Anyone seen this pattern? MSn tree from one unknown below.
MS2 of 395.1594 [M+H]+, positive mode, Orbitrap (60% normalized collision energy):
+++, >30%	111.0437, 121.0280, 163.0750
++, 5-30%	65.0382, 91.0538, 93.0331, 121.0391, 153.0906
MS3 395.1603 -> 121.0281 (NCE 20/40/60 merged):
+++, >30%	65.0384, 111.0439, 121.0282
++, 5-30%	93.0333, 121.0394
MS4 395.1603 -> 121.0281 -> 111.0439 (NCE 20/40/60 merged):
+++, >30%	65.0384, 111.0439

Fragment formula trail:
C22H23N2O5+ -(C15H18N2O3)-> C7H5O2+
formula: C22H22N2O5
smiles: CCCOc1cccc(C(=O)Nc2cc(NC(=O)c3ccco3)ccc2OC)c1
